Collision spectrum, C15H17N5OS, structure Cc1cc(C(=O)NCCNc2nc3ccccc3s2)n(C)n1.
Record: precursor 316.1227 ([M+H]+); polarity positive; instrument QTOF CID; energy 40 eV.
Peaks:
123.056; 100 "C6H7N2O+" / 166.098; 52 "C8H12N3O+" / 151.033; 16 "C7H7N2S+" / 177.049; 10 "C9H9N2S+" / 97.077; 3 "C5H9N2+" / 122.072; 2 "C6H8N3+" / 150.037; 2
